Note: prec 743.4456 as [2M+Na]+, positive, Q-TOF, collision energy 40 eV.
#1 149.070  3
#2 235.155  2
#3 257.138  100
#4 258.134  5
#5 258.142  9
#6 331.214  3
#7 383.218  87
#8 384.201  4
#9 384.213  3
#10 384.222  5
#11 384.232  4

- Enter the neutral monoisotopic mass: 360.2274
- Identify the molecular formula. C18H28N6O2
- What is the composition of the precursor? C36H56N12NaO4+
- Major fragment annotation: 258.134 C13H16N5O+, 257.138 C14H17N4O+, 149.070 C8H9N2O+
- What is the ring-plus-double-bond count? 8
- Output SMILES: Cc1nn(C)c(C)c1C1C(NCc2noc(C(C)(C)C)n2)CC(=O)N1C
